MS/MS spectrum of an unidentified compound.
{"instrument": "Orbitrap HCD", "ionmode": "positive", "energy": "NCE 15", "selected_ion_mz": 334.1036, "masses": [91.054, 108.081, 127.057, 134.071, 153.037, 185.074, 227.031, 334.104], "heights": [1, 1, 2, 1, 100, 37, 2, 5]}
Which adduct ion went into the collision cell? [M+H]+. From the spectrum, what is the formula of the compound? C16H19N3OS2. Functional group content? amide, benzene ring, thiophene. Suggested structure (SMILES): CCc1c(C(=O)NNC(=S)NCc2ccccc2)csc1C. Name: N-benzyl-2-[(4-ethyl-5-methyl-3-thienyl)carbonyl]hydrazinecarbothioamide.
